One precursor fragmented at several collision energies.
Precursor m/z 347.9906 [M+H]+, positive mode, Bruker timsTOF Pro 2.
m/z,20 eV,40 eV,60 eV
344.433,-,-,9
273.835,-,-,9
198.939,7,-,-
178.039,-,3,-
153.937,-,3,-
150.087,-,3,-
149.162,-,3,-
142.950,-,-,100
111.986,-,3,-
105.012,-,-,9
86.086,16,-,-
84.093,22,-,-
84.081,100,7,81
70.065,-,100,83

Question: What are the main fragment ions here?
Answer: 84.081 C5H10N+, 70.065 C4H8N+
Question: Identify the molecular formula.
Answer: C12H14BrNO4S
Question: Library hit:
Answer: 3-bromo-4-[cyclopropyl(ethyl)sulfamoyl]benzoic acid
Question: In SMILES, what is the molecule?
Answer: c1cc(C(=O)O)cc(Br)c1S(=O)(=O)N(CC)C1CC1
